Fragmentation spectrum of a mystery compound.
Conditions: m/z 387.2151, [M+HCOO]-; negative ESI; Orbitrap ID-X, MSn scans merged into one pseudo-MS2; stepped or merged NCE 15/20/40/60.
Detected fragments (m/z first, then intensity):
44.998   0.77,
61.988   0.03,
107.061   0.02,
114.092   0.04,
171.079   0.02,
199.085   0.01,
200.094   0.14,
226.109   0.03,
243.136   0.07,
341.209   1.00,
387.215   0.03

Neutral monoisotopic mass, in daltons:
342.2168
Annotated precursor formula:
C19H27N6O3-
Which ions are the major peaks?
341.209 C18H25N6O-; 243.136 C12H15N6-; 200.094 C10H10N5-; 114.092 C6H12NO-
Composition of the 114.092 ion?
C6H12NO-
Which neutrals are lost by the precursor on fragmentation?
CH2O2 (formic acid from the adduct) to 341.209
Predicted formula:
C18H26N6O
Ring/double-bond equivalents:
9
Substructures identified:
amide; pyridine
Which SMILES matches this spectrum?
CCC(CC)C(=O)NCCNc1ccc(Nc2cccc(C)n2)nn1
